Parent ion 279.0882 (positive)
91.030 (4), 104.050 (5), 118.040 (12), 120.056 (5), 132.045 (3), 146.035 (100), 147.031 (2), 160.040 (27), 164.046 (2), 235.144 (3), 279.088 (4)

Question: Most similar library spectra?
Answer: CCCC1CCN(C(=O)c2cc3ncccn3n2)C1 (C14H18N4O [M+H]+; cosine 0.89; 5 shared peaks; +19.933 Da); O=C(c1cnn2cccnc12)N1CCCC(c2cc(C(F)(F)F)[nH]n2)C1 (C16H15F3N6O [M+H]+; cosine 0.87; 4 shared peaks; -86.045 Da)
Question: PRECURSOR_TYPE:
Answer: [M+H-NH3]+
Question: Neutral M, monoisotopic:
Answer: 295.1069
Question: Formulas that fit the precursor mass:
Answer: C15H13N5O2 (+1.9 ppm), C14H17NO6 (+6.4 ppm), C12H17N5O2S (-9.6 ppm); 29 CHNOPSFCl formulas within 10 ppm
Question: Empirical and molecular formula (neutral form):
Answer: C15H13N5O2
Question: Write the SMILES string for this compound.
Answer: Cc1cccc(NC(=O)c2cn3cccnc3n2)c1C(N)=O
Question: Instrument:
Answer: Bruker timsTOF Pro 2
Question: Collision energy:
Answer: 40 eV
Question: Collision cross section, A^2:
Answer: 166.2
